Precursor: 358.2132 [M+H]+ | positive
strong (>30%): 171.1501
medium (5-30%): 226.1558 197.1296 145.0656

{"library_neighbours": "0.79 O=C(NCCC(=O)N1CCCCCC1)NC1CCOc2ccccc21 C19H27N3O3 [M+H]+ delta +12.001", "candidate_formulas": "C13H33ClN5O2P (-0.3 ppm), C20H27N3O3 (+1.9 ppm), C12H32ClN7OS (-5.1 ppm), C17H31N3O3S (-7.5 ppm); 41 CHNOPSFCl formulas within 10 ppm", "formula": "C20H27N3O3", "fragments": "226.1558 C11H20N3O2+; 197.1296 C10H17N2O2+; 171.1501 C9H19N2O+; 145.0656 C10H9O+", "groups": "tertiary amine; urea; benzene ring; piperazine; furan", "smiles": "Cc1c(CNC(=O)N2CCN(CC3CCOC3)CC2)oc2ccccc12", "instrument": "Bruker timsTOF Pro 2", "collision_energy": "20 eV", "ccs": "249.1"}
